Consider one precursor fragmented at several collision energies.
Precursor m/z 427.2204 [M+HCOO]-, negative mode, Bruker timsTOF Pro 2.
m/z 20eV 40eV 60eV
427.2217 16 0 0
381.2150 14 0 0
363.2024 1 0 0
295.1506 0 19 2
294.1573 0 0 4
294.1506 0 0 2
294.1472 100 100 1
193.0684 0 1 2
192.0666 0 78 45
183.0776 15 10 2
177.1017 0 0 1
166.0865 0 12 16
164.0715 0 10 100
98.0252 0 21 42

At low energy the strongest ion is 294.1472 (C14H20N3O4-), but at high energy 164.0715 (C9H10NO2-) outgrows it.
{"fragments": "381.2150 C18H29N4O5-; 294.1472 C14H20N3O4-; 192.0666 C10H10NO3-; 183.0776 C8H11N2O3-; 166.0865 C9H12NO2-; 164.0715 C9H10NO2-; 98.0252 C4H4NO2-", "formula": "C18H30N4O5", "smiles": "CC(=O)NCCNC(=O)CCC(=O)N1CCCCC1C(=O)N1CCOCC1"}
